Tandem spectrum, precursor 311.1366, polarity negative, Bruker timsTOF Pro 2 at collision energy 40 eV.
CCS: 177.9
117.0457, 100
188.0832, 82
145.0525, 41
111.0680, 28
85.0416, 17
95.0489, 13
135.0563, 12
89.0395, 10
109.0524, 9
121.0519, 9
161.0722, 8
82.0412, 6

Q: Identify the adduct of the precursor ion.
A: [M-H]-
Q: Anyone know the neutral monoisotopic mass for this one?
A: 312.1447
Q: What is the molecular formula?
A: C14H16N8O
Q: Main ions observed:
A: 145.0525 C7H5N4-; 121.0519 C5H5N4-; 111.0680 C4H7N4-; 109.0524 C4H5N4-; 82.0412 C3H4N3-
Q: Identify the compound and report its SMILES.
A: Cc1nc(CNC(=O)C(C)n2nnc(-c3ccccc3)n2)n[nH]1
